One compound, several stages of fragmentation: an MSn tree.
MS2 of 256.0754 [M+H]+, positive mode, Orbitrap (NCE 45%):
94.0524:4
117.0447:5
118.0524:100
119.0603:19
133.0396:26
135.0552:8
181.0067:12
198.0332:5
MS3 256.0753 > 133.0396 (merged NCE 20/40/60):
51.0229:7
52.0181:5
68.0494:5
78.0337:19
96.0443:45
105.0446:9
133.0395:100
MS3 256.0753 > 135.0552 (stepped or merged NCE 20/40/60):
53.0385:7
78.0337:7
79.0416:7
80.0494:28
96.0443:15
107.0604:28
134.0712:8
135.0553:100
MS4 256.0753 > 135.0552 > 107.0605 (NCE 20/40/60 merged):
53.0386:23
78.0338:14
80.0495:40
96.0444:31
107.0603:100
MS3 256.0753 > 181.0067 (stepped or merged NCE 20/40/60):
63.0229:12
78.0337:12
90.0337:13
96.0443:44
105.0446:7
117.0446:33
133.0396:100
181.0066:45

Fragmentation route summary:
C10H14N3O3S+ -(C3H9NO)-> C7H5N2O2S+
Q: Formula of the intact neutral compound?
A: C10H13N3O3S
Q: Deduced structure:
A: CC(O)CNS(=O)(=O)c1c[nH]c2ncccc12
